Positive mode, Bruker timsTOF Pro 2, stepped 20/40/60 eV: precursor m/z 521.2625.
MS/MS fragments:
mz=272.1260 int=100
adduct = [2M+Na]+
formula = C14H19NO3
precursor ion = C28H38N2NaO6+
fragments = 272.1260 C14H19NNaO3+
rdbe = 6
